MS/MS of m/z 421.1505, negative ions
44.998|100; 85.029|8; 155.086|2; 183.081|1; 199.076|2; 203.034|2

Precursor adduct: [M+HCOO]-
Candidate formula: C20H24O7
For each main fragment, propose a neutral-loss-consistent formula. 85.029 C4H5O2-, 44.998 CHO2-
Chemotaxonomic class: Terpene lactones
Groups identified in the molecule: ester; lactone; aldehyde; alcohol; methoxy
What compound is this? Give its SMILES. C=C(C)C(=O)OC1C(C=O)=CCCC(CO)=CC2OC(=O)C(=C)C2C1OC
Instrument: Orbitrap ID-X
Energy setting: 60% (normalized)
